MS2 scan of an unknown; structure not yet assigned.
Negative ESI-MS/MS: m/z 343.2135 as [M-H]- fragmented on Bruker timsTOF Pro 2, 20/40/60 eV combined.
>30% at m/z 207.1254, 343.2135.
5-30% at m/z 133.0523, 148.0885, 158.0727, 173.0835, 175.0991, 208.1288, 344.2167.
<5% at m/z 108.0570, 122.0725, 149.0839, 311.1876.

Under [M-H]-, neutral M equals 343.2135 + 1.0073 = 344.2208 Da.
23 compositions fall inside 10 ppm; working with C19H28N4O2 (-1.3 ppm; RDBE 8).
My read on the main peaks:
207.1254 C10H15N4O-, loss of C9H12O
175.0991 C9H11N4-, loss of C10H16O2
158.0727 C9H8N3-, loss of C10H19NO2
148.0885 C8H10N3-, loss of C11H17NO2
133.0523 C6H5N4-, loss of C13H22O2
Substructure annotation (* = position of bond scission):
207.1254 *N1CC(OC)CC1c1nc(C2CC2)n[nH]1
175.0991 *C1CC(c2nc(C3CC3)n[nH]2)N(*)C1
Formula C19H28N4O2 - structure COC1CC(c2nc(C3CC3)n[nH]2)N(C(=O)C=C2CCC(C)CC2)C1.
